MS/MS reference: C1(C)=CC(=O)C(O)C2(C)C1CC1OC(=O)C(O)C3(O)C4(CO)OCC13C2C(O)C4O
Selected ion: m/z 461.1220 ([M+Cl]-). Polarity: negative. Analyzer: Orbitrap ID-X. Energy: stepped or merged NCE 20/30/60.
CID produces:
- tall (> 30 %): 407.134 [C20H23O9-]
- medium (5–30 %): 461.121; 137.060; 377.124 [C19H21O8-]; 389.123 [C20H21O8-]; 287.128
